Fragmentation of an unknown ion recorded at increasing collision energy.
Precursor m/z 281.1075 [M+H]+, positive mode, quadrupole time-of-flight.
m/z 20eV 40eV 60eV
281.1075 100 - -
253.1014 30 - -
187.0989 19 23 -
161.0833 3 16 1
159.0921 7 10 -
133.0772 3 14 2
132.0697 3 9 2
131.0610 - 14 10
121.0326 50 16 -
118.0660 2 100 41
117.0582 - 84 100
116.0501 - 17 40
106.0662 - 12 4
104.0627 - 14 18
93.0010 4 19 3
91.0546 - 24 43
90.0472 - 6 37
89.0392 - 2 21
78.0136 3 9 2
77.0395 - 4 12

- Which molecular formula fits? C12H16N4O2S
- Inferred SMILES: CCS(=O)(=O)CCn1nnc(-c2ccccc2C)n1
